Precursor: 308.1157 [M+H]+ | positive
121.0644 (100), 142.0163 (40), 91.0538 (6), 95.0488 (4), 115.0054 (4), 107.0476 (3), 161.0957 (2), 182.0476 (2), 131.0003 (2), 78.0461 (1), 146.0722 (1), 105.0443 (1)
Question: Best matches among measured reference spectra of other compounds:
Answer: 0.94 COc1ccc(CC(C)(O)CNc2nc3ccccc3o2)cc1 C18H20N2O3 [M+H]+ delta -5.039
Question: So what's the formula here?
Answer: C15H18ClN3O2
Question: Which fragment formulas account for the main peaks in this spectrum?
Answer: 142.0163 C5H5ClN3+; 121.0644 C8H9O+; 91.0538 C7H7+
Question: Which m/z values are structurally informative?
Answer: 121.0644 = methoxybenzyl; 91.0538 = benzyl/tropylium
Question: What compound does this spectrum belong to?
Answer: 1-[(5-Chloropyrimidin-2-yl)amino]-3-(4-methoxyphenyl)-2-methylpropan-2-ol
Question: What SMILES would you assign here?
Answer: COc1ccc(CC(C)(O)CNc2ncc(Cl)cn2)cc1
Question: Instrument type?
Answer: Orbitrap ID-X
Question: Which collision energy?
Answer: 60% (normalized)
